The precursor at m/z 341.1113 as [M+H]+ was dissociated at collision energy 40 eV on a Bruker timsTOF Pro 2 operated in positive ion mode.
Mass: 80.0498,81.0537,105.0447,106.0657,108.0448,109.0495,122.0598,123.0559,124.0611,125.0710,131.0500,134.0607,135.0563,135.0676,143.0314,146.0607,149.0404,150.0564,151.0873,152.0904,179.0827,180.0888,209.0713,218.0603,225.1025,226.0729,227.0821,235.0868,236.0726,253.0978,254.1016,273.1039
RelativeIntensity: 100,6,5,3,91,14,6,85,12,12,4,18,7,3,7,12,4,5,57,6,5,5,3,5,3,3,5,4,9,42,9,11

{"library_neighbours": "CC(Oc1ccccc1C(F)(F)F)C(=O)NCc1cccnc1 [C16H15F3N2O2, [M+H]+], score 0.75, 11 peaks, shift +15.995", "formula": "C16H15F3N2O3", "fragments": "125.0710 C6H9N2O+, 108.0448 C6H6NO+, 80.0498 C5H6N+", "smiles": "CC(Oc1ccccc1C(F)(F)F)C(=O)NCc1ccnc(O)c1"}
